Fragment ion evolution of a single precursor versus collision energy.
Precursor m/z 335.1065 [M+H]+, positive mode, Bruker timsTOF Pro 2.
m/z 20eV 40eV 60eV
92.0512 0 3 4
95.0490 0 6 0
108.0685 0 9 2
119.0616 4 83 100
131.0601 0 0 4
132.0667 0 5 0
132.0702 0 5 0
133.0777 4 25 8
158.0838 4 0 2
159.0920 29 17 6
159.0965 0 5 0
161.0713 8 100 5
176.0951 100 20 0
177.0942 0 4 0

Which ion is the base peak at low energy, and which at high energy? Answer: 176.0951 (C10H12N2O+) and 119.0616 (C7H7N2+), respectively.
Determine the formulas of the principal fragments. 176.0951 C10H12N2O+, 161.0713 C9H9N2O+, 159.0920 C10H11N2+, 133.0777 C8H9N2+, 119.0616 C7H7N2+. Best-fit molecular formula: C16H18N2O4S. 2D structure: Cc1cc(S(=O)(=O)N2c3ccccc3NC(=O)CC2C)c(C)o1.
